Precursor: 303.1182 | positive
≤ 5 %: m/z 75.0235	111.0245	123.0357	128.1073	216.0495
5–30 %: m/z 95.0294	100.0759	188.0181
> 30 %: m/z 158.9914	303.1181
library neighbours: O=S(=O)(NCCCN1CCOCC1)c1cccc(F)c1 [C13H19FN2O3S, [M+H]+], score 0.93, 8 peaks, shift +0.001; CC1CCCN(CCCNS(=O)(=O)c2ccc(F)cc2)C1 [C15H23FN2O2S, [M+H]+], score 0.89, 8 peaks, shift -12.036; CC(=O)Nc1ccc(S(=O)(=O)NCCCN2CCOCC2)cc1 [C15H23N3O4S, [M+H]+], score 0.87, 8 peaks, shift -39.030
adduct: [M+H]+
formula: C13H19FN2O3S
precursor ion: C13H20FN2O3S+
fragments: 216.0495 C9H11FNO2S+, 188.0181 C7H7FNO2S+, 158.9914 C6H4FO2S+, 128.1073 C7H14NO+, 100.0759 C5H10NO+, 95.0294 C6H4F+
smiles: O=S(=O)(NCCCN1CCOCC1)c1ccccc1F
name: 2-fluoro-N-(3-morpholin-4-ylpropyl)benzenesulfonamide
instrument: Bruker timsTOF Pro 2
collision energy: 20/40/60 eV combined
ccs: 161.9
